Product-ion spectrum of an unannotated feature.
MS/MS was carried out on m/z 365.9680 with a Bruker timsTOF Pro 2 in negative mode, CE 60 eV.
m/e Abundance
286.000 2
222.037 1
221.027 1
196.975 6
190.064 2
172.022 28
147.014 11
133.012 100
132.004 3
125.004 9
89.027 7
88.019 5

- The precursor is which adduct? [M-H]-
- Which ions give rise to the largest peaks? 196.975 C8H5O2S2-, 133.012 C8H5S-, 132.004 C8H4S-, 89.027 C6H3N-, 88.019 C6H2N-
- Which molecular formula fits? C15H10ClNO4S2
- Calc. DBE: 11
- Identify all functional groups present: carboxylic acid, aniline nitrogen, sulfonamide, benzene ring, thiophene, aryl chloride
- Structure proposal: O=C(O)c1ccc(NS(=O)(=O)c2csc3ccccc23)cc1Cl
- Name: 4-(1-benzothiophene-3-sulfonamido)-2-chlorobenzoic acid
